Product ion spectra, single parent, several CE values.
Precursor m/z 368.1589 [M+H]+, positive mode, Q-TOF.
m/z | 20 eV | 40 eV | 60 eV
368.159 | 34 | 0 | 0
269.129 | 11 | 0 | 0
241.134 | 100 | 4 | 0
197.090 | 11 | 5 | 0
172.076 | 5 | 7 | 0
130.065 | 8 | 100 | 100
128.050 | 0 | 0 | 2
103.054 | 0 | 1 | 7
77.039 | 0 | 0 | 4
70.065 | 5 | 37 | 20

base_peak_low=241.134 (C15H17N2O+); base_peak_high=130.065 (C9H8N+)
Key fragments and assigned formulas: 269.129 C16H17N2O2+, 241.134 C15H17N2O+, 197.090 C7H12F3N2O+, 130.065 C9H8N+, 70.065 C4H8N+. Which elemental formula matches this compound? C18H20F3N3O2. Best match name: 1-[3-(1H-indol-1-yl)propanoyl]-N-(2,2,2-trifluoroethyl)pyrrolidine-2-carboxamide. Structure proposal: O=C(NCC(F)(F)F)C1CCCN1C(=O)CCn1ccc2ccccc21.
